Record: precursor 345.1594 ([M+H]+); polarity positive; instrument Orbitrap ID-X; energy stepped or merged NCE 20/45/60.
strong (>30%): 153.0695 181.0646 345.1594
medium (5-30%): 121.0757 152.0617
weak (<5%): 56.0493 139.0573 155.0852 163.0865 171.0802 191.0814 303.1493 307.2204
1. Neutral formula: C22H20N2O2
2. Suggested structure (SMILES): CC(=O)N(C)c1ccc(NC(=O)c2ccc(-c3ccccc3)cc2)cc1
